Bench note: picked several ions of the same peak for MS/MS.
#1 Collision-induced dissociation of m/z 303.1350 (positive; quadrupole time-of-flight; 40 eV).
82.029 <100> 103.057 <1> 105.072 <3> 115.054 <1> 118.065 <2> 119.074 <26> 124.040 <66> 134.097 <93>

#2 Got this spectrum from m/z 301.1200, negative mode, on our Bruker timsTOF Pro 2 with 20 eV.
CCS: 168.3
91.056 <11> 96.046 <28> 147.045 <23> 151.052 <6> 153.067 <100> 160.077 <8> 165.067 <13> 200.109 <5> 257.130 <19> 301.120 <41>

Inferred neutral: 302.1277 from 303.1350 as [M+H]+; 302.1273 from 301.1200 as [M-H]-
Assigned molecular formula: C16H18N2O4. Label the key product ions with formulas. from the [M+H]+ precursor, 134.097 C9H12N+; 124.040 C6H6NO2+; 119.074 C8H9N+; 82.029 C4H4NO+. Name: 2-[1-(3,5-dimethyl-1,2-oxazol-4-yl)-N-methylformamido]-3-phenylpropanoic acid. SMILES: Cc1noc(C)c1C(=O)N(C)C(Cc1ccccc1)C(=O)O.
